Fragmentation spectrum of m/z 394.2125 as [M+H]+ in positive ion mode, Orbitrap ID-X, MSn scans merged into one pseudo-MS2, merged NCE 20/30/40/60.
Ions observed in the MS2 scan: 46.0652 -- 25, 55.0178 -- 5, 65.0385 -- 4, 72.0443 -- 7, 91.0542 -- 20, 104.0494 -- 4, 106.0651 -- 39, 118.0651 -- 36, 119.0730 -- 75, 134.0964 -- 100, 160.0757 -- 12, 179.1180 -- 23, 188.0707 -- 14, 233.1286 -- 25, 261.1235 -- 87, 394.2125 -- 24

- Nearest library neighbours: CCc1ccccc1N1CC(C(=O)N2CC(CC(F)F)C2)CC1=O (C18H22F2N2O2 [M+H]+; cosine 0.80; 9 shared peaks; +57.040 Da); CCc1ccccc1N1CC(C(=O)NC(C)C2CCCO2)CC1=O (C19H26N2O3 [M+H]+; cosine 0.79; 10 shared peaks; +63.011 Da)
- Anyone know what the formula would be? C23H27N3O3
- Write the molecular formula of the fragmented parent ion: C23H28N3O3+
- Which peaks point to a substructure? 91.0542 = benzyl/tropylium
- Number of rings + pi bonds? 12
- Structural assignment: CCc1ccccc1N1CC(C(=O)Nc2ccc(CC(=O)N(C)C)cc2)CC1=O
